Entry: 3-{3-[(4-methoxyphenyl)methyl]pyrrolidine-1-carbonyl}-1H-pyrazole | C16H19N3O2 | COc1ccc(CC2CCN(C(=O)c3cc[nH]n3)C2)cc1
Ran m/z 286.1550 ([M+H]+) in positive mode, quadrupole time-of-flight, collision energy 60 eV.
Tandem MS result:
77.039=6%
78.047=5%
91.055=10%
95.025=100%
121.065=24%
145.066=2%
CCS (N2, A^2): 166.8
